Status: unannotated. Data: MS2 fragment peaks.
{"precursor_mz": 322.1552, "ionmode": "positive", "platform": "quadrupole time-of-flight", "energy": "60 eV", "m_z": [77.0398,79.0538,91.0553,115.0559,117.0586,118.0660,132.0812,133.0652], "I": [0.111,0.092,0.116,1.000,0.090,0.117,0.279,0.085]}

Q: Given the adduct [M+H-H2O]+, what is the neutral mass? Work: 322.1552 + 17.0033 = 339.1585 Da.
Taking C19H21N3O3 from the 45 candidates at 10 ppm (+0.6 ppm error, RDBE 11).
Key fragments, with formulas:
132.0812 C9H10N+, loss of C10H10N2O2
118.0660 C8H8N+, loss of C11H12N2O2
115.0559 C9H7+, loss of C10H13N3O2
91.0553 C7H7+, loss of C12H13N3O2; benzyl/tropylium
77.0398 C6H5+, loss of C13H15N3O2; phenyl
Confirmed: O=C(CCNC(=O)NC1c2ccccc2CC1O)Nc1ccccc1 (C19H21N3O3).
